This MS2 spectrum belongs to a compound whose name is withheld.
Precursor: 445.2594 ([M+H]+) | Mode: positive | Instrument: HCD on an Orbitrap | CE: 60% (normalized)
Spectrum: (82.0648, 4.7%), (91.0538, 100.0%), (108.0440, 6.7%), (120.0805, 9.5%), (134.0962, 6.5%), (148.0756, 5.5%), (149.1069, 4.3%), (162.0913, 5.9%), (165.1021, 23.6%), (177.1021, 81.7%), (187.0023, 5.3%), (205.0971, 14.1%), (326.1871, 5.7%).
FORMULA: C27H32N4O2
SMILES: Cc1ccc(NC(=O)Cn2c(C(C)C)nc3c(c2=O)CN(Cc2ccccc2)CC3)cc1C
